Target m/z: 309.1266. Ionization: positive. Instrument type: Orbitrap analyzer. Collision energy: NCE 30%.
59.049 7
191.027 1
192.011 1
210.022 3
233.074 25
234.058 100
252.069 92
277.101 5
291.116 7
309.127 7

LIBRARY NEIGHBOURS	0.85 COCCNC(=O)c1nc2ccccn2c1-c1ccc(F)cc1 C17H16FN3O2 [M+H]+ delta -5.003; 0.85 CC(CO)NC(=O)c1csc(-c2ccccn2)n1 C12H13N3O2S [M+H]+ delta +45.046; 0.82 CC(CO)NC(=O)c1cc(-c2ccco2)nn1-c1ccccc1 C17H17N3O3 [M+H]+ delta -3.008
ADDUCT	[M+H]+
CANDIDATE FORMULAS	C15H20N2O3S (-0.5 ppm), C13H14F2N6O (-1.3 ppm), C13H22FO5P (+1.4 ppm); 20 CHNOPSFCl formulas within 5 ppm
FORMULA	C15H20N2O3S
FRAGMENTS	291.116 C15H19N2O2S+; 277.101 C14H17N2O2S+; 234.058 C12H12NO2S+; 233.074 C12H13N2OS+; 59.049 C3H7O+
NAME	N-(2-METHOXYETHYL)-2-METHYL-4-OXO-5-PROPYL-4H,5H-THIENO[3,2-C]PYRIDINE-3-CARBOXAMIDE
SMILES	CCCn1ccc2sc(C)c(C(=O)NCCOC)c2c1=O
